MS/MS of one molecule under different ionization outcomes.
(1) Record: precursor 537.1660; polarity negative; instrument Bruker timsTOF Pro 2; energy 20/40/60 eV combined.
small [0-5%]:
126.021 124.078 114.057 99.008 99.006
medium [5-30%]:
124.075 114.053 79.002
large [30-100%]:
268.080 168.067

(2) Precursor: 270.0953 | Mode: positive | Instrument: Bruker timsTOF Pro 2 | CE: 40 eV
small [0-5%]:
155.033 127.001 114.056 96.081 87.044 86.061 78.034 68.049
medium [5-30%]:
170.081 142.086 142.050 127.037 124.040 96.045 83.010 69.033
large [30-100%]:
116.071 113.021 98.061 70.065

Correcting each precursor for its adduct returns 269.0866 from 537.1660 as [2M-H]-, 269.0880 from 270.0953 as [M+H]+.
Question: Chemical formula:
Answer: C10H14F3NO4
Question: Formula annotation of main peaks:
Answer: from the [2M-H]- precursor, 268.080 C10H13F3NO4-, 168.067 C8H10NO3-, 124.075 C7H10NO-, 114.057 C5H8NO2-, 99.008 C4H3O3-
Question: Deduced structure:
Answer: N1(C(=O)CCOCC(F)(F)F)CCC(C(=O)O)C1
